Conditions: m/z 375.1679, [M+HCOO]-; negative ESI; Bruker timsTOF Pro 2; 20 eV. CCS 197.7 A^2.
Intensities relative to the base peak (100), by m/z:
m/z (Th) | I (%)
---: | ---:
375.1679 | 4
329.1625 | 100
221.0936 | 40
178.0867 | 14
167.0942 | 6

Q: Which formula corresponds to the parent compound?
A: C17H22N4O3
Q: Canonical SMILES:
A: COc1cccc2c1OCC(NC(=O)NCCc1ccnn1C)C2
